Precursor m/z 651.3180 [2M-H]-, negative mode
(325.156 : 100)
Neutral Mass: 326.1630
Formula: C19H22N2O3
Fragments: 325.156 C19H21N2O3-
Instrument: Bruker timsTOF Pro 2
Collision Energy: 20 eV
Ccs: 244.9
